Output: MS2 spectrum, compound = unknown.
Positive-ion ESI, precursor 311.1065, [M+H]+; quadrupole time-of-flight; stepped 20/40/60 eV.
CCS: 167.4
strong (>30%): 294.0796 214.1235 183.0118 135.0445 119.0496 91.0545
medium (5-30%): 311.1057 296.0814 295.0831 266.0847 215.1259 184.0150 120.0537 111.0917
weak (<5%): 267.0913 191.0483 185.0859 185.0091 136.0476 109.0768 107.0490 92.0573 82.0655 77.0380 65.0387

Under [M+H]+, neutral M equals 311.1065 - 1.0073 = 310.0992 Da.
Within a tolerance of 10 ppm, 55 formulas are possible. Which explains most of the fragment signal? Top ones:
C13H16FN4O2P -0.9 ppm, 87%
C14H16ClFN4O -1.4 ppm, 89%
C14H18N2O4S +1.6 ppm, 90%
Fragment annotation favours C14H18N2O4S, with a +1.6 ppm error and RDBE of 7.
Product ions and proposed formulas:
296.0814 C13H16N2O4S+, loss of a methyl radical (CH3)
294.0796 C14H16NO4S+, loss of ammonia (H3N)
266.0847 C13H16NO3S+, loss of formamide (or NH3 + CO) (CH3NO)
183.0118 C8H7O3S+, loss of C6H12N2O
119.0496 C8H7O+, loss of C6H12N2O3S
111.0917 C6H11N2+, loss of C8H8O4S
91.0545 C7H7+, loss of C7H12N2O4S; benzyl/tropylium
Substructures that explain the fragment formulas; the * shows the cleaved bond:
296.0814 *C1CN(S(=O)(=O)c2ccc3c(c2)CCO3)CC1C(N)=O
294.0796 *C(=O)C1CN(S(=O)(=O)c2ccc3c(c2)CCO3)CC1C
266.0847 *C1CN(S(=O)(=O)c2ccc3c(c2)CCO3)CC1C
183.0118 *S(=O)(=O)c1ccc2c(c1)CCO2
Top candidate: (3S,4S)-1-(2,3-dihydro-1-benzofuran-5-sulfonyl)-4-methylpyrrolidine-3-carboxamide, C14H18N2O4S, SMILES c12cc(S(=O)(=O)N3CC(C)C(C(N)=O)C3)ccc1OCC2
